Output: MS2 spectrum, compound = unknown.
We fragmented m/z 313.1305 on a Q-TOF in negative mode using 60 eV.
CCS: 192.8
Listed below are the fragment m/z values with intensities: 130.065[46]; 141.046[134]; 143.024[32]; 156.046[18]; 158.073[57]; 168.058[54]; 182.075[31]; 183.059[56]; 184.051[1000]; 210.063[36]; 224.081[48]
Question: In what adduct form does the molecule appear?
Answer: [M-H]-
Question: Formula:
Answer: C16H18N4O3
Question: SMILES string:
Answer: c1c[nH]nc1-c1ccc(NC(=O)C2CCCN2C(=O)OC)cc1
Question: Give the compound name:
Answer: methyl 2-{[4-(1H-pyrazol-3-yl)phenyl]carbamoyl}pyrrolidine-1-carboxylate
